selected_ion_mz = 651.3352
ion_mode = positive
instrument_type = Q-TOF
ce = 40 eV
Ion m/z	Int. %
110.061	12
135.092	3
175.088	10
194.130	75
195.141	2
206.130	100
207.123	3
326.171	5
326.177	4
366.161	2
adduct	[2M+H]+
formula	C16H19N7O
rdbe	11
groups	lactam, nitrile, pyrazole
smiles	Cc1c(C2C(CNc3nccnc3C#N)CC(=O)N2C)cnn1C
